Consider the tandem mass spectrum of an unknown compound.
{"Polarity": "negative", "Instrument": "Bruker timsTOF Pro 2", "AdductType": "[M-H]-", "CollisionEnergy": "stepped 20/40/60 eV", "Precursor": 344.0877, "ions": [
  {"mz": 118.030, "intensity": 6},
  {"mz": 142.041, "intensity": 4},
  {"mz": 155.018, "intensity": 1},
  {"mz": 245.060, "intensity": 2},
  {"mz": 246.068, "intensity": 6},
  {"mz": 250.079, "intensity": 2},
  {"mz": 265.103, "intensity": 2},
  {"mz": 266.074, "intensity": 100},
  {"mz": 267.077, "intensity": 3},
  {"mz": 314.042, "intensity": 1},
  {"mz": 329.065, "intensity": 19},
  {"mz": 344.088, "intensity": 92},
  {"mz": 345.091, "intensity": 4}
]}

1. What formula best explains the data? C17H16FN3O2S
2. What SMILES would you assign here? CC(Nc1ncnc2c(F)cccc12)c1ccc(S(C)(=O)=O)cc1
